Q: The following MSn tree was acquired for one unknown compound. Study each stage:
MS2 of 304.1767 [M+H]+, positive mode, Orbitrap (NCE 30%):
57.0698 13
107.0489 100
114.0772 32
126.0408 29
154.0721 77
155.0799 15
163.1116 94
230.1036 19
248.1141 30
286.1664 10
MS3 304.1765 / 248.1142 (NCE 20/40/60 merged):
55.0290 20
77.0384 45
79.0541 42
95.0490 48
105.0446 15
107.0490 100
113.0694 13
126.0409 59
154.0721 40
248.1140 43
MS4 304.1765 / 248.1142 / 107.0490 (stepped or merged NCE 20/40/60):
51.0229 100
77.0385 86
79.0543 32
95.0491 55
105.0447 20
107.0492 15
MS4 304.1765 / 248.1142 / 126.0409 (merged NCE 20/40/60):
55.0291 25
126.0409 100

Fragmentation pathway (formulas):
C15H22N5O2+, minus C4H8 gives C11H14N5O2+, minus C4H7N5O gives C7H7O+
C15H22N5O2+, minus C4H8 gives C11H14N5O2+, minus C8H10O gives C3H4N5O+
{"formula": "C15H21N5O2", "smiles": "CCC(C)c1ccc(OCC(=O)Nc2nnn(CC)n2)cc1"}
